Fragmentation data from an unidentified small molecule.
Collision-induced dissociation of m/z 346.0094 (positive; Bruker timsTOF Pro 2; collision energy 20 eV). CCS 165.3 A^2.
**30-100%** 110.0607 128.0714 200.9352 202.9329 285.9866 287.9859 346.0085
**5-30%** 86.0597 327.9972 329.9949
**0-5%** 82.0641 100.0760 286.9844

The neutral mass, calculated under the [M+H]+ assumption, is 346.0094 - 1.0073 = 345.0021 Da.
Elemental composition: C13H13BrFNO4, +2.7 ppm, RDBE 7.
Breaking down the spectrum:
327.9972 C13H12BrFNO3+, loss of water (H2O)
285.9866 C11H10BrFNO2+, loss of acetic acid (C2H4O2)
200.9352 C7H3BrFO+, loss of C6H11NO3
128.0714 C6H10NO2+, loss of C7H4BrFO2
86.0597 C4H8NO+, loss of C9H6BrFO3
82.0641 C5H8N+, loss of C8H6BrFO4
Give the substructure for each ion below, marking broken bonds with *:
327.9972 *C(=O)CC1CN(C(=O)c2ccc(Br)c(F)c2)CCO1
285.9866 *C1CN(C(=O)c2ccc(Br)c(F)c2)CCO1
200.9352 *C(=O)c1ccc(Br)c(F)c1
86.0597 *C1CN(*)CCO1
Here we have 2-[4-(4-bromo-3-fluorobenzoyl)morpholin-2-yl]acetic acid, C13H13BrFNO4, whose SMILES is C(=O)(c1ccc(Br)c(F)c1)N1CCOC(CC(=O)O)C1.
Closely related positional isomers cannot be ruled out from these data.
